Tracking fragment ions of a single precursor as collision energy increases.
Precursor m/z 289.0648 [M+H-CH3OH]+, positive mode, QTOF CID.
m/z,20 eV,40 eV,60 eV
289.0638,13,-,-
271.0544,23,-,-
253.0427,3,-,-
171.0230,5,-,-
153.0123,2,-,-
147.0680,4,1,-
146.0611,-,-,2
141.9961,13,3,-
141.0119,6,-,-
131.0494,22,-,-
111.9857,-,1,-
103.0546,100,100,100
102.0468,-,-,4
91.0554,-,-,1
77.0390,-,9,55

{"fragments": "271.0544 C14H11N2O2S+; 141.9961 C5H4NO2S+; 131.0494 C9H7O+; 103.0546 C8H7+; 77.0390 C6H5+", "formula": "C15H16N2O4S", "smiles": "COC(C)(C(=O)NCc1nc(C(=O)O)cs1)c1ccccc1"}
